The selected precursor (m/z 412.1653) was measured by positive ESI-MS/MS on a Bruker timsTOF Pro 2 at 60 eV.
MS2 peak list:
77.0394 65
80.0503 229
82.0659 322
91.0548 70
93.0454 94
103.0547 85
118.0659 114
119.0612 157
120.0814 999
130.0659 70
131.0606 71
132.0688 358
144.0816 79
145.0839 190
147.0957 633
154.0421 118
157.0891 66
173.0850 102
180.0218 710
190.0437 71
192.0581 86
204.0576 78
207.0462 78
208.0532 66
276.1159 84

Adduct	[M+H]+
Formula	C20H22ClN7O
Groups	amide, benzene ring, piperidine, aryl chloride
Smiles	Cc1c(Cl)ccc2c1N(C(=O)C1CCN(c3ccc4nnnn4n3)CC1)CCC2
